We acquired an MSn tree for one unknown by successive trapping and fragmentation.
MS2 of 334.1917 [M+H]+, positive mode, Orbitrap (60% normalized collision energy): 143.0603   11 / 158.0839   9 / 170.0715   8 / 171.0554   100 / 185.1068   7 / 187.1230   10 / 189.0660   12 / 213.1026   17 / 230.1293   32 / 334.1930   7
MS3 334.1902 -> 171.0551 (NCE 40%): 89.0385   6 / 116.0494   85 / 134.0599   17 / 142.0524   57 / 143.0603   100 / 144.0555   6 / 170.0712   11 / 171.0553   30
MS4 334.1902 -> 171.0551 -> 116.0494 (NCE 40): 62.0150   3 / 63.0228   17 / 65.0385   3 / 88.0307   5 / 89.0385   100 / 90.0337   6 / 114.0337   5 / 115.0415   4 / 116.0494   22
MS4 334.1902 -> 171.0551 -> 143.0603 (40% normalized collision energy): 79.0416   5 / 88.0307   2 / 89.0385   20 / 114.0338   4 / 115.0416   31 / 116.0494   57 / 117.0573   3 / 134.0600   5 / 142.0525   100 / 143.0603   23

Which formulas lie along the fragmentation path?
C21H24N3O+ -(C11H17N)-> C10H7N2O+ -(C2HNO)-> C8H6N+
C21H24N3O+ -(C11H17N)-> C10H7N2O+ -(CO)-> C9H7N2+
Neutral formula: C21H23N3O. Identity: N-(1-PHENYLETHYL)-1-PROPYL-4-(PYRIDIN-4-YL)-1H-PYRROLE-2-CARBOXAMIDE. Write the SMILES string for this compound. CCCn1cc(-c2ccncc2)cc1C(=O)NC(C)c1ccccc1.
